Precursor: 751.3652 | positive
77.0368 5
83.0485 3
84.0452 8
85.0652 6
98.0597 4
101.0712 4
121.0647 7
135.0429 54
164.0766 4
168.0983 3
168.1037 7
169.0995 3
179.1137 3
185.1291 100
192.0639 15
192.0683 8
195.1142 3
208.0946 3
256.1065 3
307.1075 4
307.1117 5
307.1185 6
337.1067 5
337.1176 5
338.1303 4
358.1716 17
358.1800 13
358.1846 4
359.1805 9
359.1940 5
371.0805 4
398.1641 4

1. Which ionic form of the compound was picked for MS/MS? [2M+H]+
2. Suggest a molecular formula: C19H25N3O5
3. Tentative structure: C1CCC(C2NC(=O)CCC2NC(=O)CNC(=O)c2cccc(OC)c2)O1
4. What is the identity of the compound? 2-[(3-methoxyphenyl)formamido]-N-[6-oxo-2-(oxolan-2-yl)piperidin-3-yl]acetamide
5. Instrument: Bruker timsTOF Pro 2
6. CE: 60 eV
7. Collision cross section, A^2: 265.0
